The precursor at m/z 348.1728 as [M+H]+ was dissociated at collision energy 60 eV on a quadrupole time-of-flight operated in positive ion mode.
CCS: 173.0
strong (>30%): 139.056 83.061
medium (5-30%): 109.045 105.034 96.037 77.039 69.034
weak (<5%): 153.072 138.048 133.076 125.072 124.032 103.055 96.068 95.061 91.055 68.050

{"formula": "C18H22FN3O3", "name": "3-(3-fluoro-4-methoxyphenyl)-N-[(1S,2R,3R)-3-hydroxy-2-(4-methyl-1H-pyrazol-1-yl)cyclobutyl]propanamide", "smiles": "COc1ccc(CCC(=O)NC2CC(O)C2n2cc(C)cn2)cc1F"}
